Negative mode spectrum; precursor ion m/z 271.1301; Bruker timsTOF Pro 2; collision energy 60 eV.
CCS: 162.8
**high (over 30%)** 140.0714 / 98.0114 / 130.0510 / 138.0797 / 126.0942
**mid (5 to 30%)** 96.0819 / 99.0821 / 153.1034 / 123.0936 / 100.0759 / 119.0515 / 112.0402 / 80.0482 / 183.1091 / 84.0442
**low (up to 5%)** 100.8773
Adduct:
[M-H]-
Candidate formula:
C12H20N2O5
Annotation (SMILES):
C(=O)(O)C1CN(C(=O)CNC(=O)C(C)(C)C)CCO1
